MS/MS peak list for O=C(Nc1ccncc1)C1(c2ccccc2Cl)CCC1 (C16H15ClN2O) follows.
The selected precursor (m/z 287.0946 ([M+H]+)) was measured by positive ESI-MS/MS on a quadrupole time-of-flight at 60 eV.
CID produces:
Peak m/z  I(rel)  Annotation
75.0238  6  C6H3+
78.0347  5  C5H4N+
89.0393  12  C7H5+
95.0609  30  C5H7N2+
96.0449  9  C5H6NO+
99.0003  6
101.0390  26  C8H5+
102.0468  23  C8H6+
115.0548  62  C9H7+
125.0158  95  C7H6Cl+
127.0547  19  C10H7+
128.0625  52  C10H8+
129.0703  100  C10H9+
130.0779  58  C10H10+
137.0159  27  C8H6Cl+
150.0236  3  C9H7Cl+
Collision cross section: 167.3
